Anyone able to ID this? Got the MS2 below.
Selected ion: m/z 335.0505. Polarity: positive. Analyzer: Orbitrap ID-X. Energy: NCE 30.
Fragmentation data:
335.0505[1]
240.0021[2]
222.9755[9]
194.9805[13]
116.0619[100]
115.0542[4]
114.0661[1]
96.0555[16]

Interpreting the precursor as [M+H]+ gives M = 335.0505 - 1.0073, i.e. 334.0432 Da.
The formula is C14H15BrN4O (+0.9 ppm, RDBE 9).
Interpretation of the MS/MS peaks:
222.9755 C10H8BrO+, loss of C4H8N4
194.9805 C9H8Br+, loss of C5H8N4O
116.0619 C9H8+, loss of C5H8BrN4O
115.0542 C9H7+, loss of C5H9BrN4O
96.0555 C4H6N3+, loss of C10H10BrNO
The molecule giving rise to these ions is c1ccc(C2(C(=O)NC(C)c3ncn[nH]3)CC2)cc1Br (C14H15BrN4O).
